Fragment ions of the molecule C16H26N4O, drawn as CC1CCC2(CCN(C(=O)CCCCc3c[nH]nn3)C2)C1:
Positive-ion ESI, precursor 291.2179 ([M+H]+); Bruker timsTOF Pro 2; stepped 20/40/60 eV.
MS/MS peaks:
81.071 | 19%; 82.066 | 17%; 96.081 | 11%; 140.144 | 84%; 152.082 | 11%;
263.213 | 16%; 291.219 | 100%
